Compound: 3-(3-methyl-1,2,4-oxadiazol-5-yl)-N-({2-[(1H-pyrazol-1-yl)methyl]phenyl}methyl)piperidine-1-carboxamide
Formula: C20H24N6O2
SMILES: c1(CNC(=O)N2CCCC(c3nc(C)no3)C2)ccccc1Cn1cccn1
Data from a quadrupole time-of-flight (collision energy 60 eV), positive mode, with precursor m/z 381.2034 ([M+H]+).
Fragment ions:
- big peaks: 91.055 [C7H7+] 118.065 [C8H8N+] 119.049 [C8H7O+] 146.060 [C9H8NO+] 171.092 [C11H11N2+]
- mid-size peaks: 139.087 [C7H11N2O+] 144.081
Collision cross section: 184.2
